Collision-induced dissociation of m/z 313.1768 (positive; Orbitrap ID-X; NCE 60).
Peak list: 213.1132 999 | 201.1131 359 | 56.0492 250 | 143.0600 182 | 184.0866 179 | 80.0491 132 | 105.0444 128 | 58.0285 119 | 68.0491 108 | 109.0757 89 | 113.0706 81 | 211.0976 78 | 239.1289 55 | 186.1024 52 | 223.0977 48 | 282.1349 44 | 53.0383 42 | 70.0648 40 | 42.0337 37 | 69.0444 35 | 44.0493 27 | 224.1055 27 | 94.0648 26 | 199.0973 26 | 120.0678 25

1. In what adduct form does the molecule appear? [M+H]+
2. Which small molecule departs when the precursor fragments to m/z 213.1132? C4H8N2O
3. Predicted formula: C16H20N6O
4. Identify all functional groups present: urea; pyridine; pyrimidine
5. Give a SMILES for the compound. C1C(NC(=O)NC)CN1c1nc(-c2ccncc2)nc(C)c1C
